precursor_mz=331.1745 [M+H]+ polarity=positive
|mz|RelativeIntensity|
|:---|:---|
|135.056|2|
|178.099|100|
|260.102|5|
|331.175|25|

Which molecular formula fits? C15H21F3N4O
Elemental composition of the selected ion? C15H22F3N4O+
Fragment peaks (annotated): 260.102 C11H13F3N3O+; 178.099 C9H12N3O+
What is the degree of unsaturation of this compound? 6
Record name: 1-{1H,4H,5H,6H-cyclopenta[c]pyrazole-3-carbonyl}-2,2-dimethyl-4-(2,2,2-trifluoroethyl)piperazine
Proposed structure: CC1(C)CN(CC(F)(F)F)CCN1C(=O)c1n[nH]c2c1CCC2
Instrument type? Bruker timsTOF Pro 2
CE: 20 eV
CCS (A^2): 173.5
